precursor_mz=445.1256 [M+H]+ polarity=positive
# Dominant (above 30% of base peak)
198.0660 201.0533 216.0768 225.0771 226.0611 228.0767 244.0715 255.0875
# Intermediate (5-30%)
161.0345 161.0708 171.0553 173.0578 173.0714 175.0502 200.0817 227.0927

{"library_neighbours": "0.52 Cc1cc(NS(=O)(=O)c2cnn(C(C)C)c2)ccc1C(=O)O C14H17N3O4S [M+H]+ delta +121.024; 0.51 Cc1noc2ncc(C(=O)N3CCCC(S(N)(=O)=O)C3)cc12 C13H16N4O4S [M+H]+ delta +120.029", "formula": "C22H16N6O5", "groups": "methoxy, benzene ring, pyrazole, pyrimidine", "smiles": "COc1ccc(-n2ncc3c(=O)n(Cc4nc(-c5ccc6c(c5)OCO6)no4)cnc32)cc1", "instrument": "Orbitrap ID-X", "collision_energy": "NCE 60%"}
